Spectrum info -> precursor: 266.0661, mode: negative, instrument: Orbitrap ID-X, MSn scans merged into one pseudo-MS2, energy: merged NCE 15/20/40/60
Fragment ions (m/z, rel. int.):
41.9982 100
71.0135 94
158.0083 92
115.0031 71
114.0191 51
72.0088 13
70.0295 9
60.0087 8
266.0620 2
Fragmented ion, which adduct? [M-H]-. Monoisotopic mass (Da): 267.0743. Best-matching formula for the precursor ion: C12H12NO6-. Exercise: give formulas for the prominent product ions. 158.0083 C5H4NO5-; 115.0031 C4H3O4-; 114.0191 C4H4NO3-; 72.0088 C2H2NO2-; 71.0135 C3H3O2-; 70.0295 C3H4NO-; 60.0087 CH2NO2-; 41.9982 CNO-. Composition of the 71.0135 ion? C3H3O2-. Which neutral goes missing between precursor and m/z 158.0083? C7H8O. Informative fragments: 41.9982 = cyanate. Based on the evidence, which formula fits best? C12H13NO6. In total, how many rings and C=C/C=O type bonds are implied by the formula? 7. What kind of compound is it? Organic acids and derivatives > Carboxylic acids and derivatives > Amino acids, peptides, and analogues. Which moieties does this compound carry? carboxylic acid, carbamate, benzene ring. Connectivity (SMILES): c1ccccc1COC(=O)NC(CC(=O)O)C(=O)O.
